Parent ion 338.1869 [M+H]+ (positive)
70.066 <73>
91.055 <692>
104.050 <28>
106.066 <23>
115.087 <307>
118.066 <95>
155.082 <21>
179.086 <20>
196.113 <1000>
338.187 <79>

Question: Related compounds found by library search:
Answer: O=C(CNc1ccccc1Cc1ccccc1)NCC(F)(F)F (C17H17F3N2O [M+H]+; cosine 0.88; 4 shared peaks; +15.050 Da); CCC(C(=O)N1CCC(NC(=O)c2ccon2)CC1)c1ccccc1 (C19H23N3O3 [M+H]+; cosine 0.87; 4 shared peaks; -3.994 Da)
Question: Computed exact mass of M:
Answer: 337.1790
Question: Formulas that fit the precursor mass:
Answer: C15H26F3N3S (-1.0 ppm), C11H25FN7O2P (+1.4 ppm), C20H23N3O2 (+1.8 ppm), C13H20FN9O (+6.3 ppm), C16H19N9 (+9.7 ppm); 29 CHNOPSFCl formulas within 10 ppm
Question: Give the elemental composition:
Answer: C20H23N3O2
Question: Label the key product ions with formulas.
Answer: 196.113 C14H14N+; 115.087 C5H11N2O+; 91.055 C7H7+
Question: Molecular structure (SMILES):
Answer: O=C(CN(Cc1ccccc1)c1ccccc1)NC1CCCNC1=O
Question: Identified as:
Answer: 2-[benzyl(phenyl)amino]-N-(2-oxopiperidin-3-yl)acetamide
Question: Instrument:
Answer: Bruker timsTOF Pro 2
Question: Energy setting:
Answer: stepped 20/40/60 eV
Question: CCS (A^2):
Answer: 183.7
